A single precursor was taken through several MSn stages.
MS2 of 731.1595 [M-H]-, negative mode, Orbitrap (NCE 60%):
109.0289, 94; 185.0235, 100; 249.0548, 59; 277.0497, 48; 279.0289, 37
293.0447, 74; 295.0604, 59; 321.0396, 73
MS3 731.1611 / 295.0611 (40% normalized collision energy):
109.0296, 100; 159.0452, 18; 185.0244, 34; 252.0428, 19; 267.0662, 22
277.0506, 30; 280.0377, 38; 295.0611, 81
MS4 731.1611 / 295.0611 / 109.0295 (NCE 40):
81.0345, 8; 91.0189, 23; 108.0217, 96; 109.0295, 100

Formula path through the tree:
C37H31O16-, minus C20H20O11 gives C17H11O5-, minus C11H6O3 gives C6H5O2-
FORMULA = C37H32O16
CLASS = Phenylpropanoids and polyketides / 2-arylbenzofuran flavonoids
SMILES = COC(=O)C(Cc1ccc(O)c(O)c1)OC(=O)C=Cc1ccc(O)c2c1C(C(=O)OC(Cc1ccc(O)c(O)c1)C(=O)O)C(c1ccc(O)c(O)c1)O2
NAME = 9'-Methyl lithospermate B
